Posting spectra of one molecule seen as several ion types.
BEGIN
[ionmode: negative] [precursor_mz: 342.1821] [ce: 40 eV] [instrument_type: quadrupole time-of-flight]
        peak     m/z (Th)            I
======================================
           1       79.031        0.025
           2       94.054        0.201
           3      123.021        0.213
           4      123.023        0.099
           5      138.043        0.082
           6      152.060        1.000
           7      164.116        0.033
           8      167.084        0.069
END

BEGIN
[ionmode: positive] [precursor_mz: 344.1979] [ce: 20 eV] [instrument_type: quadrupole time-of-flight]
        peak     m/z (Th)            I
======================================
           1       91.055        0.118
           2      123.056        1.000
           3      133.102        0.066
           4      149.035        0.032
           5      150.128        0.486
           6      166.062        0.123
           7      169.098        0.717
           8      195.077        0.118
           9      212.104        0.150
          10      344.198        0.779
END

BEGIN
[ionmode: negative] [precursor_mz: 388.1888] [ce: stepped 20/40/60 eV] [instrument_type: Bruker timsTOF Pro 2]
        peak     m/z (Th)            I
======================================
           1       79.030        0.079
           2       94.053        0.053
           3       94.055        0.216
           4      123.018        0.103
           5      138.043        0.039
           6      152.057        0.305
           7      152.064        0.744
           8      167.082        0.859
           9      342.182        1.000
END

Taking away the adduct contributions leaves 343.1894 from 342.1821 as [M-H]-; 343.1906 from 344.1979 as [M+H]+; 343.1906 from 388.1888 as [M+HCOO]-.
- Top-ranked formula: C19H25N3O3
- Annotate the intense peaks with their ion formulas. from the [M-H]- precursor, 152.060 C7H8N2O2-, 138.043 C6H6N2O2-, 94.054 C5H6N2-
- Can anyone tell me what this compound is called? ethyl 1-methyl-4-{[(4-phenylbutan-2-yl)carbamoyl]amino}-1H-pyrrole-2-carboxylate
- Give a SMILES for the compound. CCOC(=O)c1cc(NC(=O)NC(C)CCc2ccccc2)cn1C
